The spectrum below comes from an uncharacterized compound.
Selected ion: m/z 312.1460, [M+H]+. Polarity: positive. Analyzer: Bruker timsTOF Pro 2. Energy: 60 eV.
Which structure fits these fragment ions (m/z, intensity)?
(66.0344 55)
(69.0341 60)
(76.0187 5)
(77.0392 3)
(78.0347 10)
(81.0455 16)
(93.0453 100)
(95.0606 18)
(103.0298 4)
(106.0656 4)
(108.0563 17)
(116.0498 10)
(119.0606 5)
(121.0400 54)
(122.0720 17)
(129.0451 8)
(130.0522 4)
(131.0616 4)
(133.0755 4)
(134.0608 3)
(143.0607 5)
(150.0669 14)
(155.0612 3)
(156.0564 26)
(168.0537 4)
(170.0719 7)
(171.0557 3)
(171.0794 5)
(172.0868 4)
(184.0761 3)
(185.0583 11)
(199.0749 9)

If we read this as [M+H]+, the neutral should be 312.1460 - 1.0073 = 311.1387 Da.
Candidates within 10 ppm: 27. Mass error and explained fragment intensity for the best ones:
C16H17N5O2 +1.6 ppm, 100%
C13H18FN5O3 -2.1 ppm, 88%
C14H22N3O3P -3.7 ppm, 88%
C13H21N5O2S -9.2 ppm, 88%
The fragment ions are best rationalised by C16H17N5O2 (delta +1.6 ppm, RDBE 11).
Fragment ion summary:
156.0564 C9H6N3+, loss of C7H12N2O2
121.0400 C6H5N2O+, loss of C10H13N3O
93.0453 C5H5N2+, loss of C11H13N3O2
69.0341 C4H5O+, loss of C12H13N5O
66.0344 C4H4N+, loss of C12H14N4O2
Possible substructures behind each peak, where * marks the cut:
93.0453 *Cc1ncccn1
69.0341 *C(=O)C1CC1
The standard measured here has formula C16H17N5O2 and structure CN(Cc1ncccn1)C(=O)c1ccnc(NC(=O)C2CC2)c1.
